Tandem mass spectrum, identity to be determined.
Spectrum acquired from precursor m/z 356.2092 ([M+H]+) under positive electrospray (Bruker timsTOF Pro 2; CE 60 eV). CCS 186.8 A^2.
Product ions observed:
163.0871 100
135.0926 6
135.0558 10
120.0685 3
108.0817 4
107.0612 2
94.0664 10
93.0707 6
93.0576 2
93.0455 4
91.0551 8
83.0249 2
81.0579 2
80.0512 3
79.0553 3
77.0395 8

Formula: C19H25N5O2
Smiles: C12(c3nnc(C)o3)CCCC1CN(C(=O)c1c3c(nn1C)CCCC3)C2
